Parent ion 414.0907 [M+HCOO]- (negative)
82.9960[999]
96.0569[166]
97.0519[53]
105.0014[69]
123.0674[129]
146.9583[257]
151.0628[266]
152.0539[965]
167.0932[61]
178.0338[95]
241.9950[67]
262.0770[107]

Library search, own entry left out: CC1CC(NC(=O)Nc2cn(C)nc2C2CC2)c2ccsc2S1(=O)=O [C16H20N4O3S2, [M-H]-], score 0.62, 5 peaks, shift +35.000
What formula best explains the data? C14H19N5O3S2
What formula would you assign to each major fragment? 152.0539 C8H10NS-, 151.0628 C6H7N4O-, 146.9583 C4H3O2S2-, 96.0569 C4H6N3-, 82.9960 C4H3S-
Predicted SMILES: CCn1ncnc1CNC(=O)NC1CC(C)S(=O)(=O)c2sccc21
Instrument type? Bruker timsTOF Pro 2
CE: 40 eV
Collision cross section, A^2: 189.9
